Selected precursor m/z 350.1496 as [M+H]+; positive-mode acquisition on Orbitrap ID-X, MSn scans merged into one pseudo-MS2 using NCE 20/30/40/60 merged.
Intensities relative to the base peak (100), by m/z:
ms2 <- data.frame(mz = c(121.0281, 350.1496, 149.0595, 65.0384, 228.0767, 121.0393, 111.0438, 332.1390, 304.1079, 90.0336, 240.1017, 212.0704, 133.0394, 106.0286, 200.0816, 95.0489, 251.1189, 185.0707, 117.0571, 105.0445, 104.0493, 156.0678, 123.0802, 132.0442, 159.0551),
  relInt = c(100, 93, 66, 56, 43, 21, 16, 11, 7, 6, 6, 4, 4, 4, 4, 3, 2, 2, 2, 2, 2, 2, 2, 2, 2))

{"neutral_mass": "349.1426", "precursor_ion": "C20H20N3O3+", "fragments": "332.1390 C20H18N3O2+; 304.1079 C18H14N3O2+; 240.1017 C15H14NO2+; 228.0767 C12H10N3O2+; 149.0595 C9H9O2+; 121.0281 C7H5O2+; 90.0336 C6H4N+; 65.0384 C5H5+", "neutral_losses": "H2O (water) to 332.1390; C2H6O (ethanol) to 304.1079", "formula": "C20H19N3O3", "rdbe": "13", "smiles": "CCOc1ccc(C(=O)Nc2ccc(Oc3ccc(C)nn3)cc2)cc1"}
